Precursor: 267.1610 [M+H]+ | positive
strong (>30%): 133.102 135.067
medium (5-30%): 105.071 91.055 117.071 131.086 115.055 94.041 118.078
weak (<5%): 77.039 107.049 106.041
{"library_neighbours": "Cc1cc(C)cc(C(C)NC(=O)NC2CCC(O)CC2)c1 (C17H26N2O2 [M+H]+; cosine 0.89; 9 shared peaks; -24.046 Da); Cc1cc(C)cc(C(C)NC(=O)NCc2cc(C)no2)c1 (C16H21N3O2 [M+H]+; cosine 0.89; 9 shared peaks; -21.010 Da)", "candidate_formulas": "C16H18N4 (+2.2 ppm), C8H22N6O2S (+4.6 ppm), C12H26O4S (-5.5 ppm), C11H24FN2O2P (-8.3 ppm), C12H24ClFN2O (-9.0 ppm); 12 CHNOPSFCl formulas within 10 ppm", "formula": "C16H18N4", "fragments": "135.067 C6H7N4+, 133.102 C10H13+, 117.071 C9H9+, 105.071 C8H9+, 91.055 C7H7+", "diagnostic_ions": "91.055 = benzyl/tropylium, 77.039 = phenyl", "smiles": "C(C)(c1ccc(C)cc1C)N(C)c1cnc(C#N)cn1", "instrument": "Bruker timsTOF Pro 2", "collision_energy": "stepped 20/40/60 eV", "ccs": "167.7"}
